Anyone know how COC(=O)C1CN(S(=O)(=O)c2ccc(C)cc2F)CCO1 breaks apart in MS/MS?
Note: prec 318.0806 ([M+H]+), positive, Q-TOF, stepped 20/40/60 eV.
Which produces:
<MZ>83.0299 84.0455 109.0458 125.0403 137.0517 157.0120 173.0073 258.0598</MZ>
<h>17 25 38 15 4 34 15 100</h>
<label>"" "C4H6NO+" "C7H6F+" "" "C4H11NO2S+" "C7H6FOS+" "C7H6FO2S+" "C11H13FNO3S+"</label>
